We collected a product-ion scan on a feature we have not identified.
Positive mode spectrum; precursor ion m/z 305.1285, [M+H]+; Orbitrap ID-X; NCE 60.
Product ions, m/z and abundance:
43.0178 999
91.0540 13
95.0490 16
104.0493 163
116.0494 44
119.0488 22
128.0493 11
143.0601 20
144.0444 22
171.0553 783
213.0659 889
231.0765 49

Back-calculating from [M+H]+, 305.1285 - 1.0073 yields a neutral mass of 304.1212 Da.
Accurate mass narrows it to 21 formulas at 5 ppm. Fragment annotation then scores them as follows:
C19H16N2O2 +0.2 ppm, 98%
C9H14F2N8O2 +1.5 ppm, 97%
C8H21FN4O5S -1.5 ppm, 90%
C16H17FN2O3 -3.6 ppm, 100%
C7H19F2N6O3P -4.0 ppm, 94%
Result: C19H16N2O2 (+0.2 ppm, RDBE 13). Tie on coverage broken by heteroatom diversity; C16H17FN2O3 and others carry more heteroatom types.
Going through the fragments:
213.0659 C12H9N2O2+, loss of C7H8
171.0553 C10H7N2O+, loss of C9H10O
43.0178 C2H3O+, loss of C17H14N2O
Assigned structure CC(=O)c1nn(-c2ccccc2)cc1C(=O)c1ccc(C)cc1; molecular formula C19H16N2O2.
